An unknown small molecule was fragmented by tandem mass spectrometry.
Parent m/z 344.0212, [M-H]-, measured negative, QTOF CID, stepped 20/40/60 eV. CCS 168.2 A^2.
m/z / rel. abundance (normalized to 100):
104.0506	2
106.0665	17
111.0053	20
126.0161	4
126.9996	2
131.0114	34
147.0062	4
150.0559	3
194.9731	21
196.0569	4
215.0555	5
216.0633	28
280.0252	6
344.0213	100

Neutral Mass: 345.0283
Precursor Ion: C14H9F3NO4S-
Fragments: 280.0252 C13H8F2NO2S-; 194.9731 C6H2F3O2S-; 131.0114 C6H2F3-; 111.0053 C6HF2-; 106.0665 C7H8N-
Formula: C14H10F3NO4S
Rdbe: 9
Groups: carboxylic acid; aniline nitrogen; sulfonamide; benzene ring; aryl fluoride
Smiles: Cc1ccc(NS(=O)(=O)c2cc(F)c(F)cc2F)cc1C(=O)O
